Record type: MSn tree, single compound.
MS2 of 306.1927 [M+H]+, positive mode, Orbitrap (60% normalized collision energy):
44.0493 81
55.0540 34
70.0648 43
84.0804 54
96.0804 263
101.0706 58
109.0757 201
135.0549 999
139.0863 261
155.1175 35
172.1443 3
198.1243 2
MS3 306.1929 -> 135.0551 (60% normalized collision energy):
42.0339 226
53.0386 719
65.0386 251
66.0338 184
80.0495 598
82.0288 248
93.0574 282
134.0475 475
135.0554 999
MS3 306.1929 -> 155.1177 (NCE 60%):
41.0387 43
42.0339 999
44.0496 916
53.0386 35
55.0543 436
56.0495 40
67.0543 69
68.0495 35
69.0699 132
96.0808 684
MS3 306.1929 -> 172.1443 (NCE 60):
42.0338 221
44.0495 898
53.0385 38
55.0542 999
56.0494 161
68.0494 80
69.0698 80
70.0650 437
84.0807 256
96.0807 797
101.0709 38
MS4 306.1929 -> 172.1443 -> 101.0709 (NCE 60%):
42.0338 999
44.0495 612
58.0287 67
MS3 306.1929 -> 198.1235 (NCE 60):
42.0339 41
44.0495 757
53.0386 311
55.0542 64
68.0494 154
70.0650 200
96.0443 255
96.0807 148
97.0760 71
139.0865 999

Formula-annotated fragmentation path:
C15H24N5O2+ -(C8H17N3O)-> C7H7N2O+
C15H24N5O2+ -(C7H9N3O)-> C8H15N2O+
C15H24N5O2+ -(C7H6N2O)-> C8H18N3O+ -(C4H9N)-> C4H9N2O+
C15H24N5O2+ -(C6H8N2)-> C9H16N3O2+
Q: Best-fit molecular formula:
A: C15H23N5O2
Q: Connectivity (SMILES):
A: CNC(=O)CN1CCC(NC(=O)Nc2ccnc(C)c2)CC1
